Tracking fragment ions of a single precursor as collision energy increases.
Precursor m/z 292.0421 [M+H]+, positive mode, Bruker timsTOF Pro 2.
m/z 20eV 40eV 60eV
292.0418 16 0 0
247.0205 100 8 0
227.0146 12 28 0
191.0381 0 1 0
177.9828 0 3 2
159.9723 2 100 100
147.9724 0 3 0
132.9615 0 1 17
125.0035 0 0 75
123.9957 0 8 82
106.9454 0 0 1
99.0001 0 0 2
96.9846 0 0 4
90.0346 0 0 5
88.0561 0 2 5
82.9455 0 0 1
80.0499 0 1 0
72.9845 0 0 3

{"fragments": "247.0205 C10H10Cl2FN2+", "formula": "C11H12Cl2FN3O", "smiles": "NC(=O)C1CC(F)CN1Cc1ncc(Cl)cc1Cl", "name": "(2S,4R)-1-[(3,5-dichloropyridin-2-yl)methyl]-4-fluoropyrrolidine-2-carboxamide"}
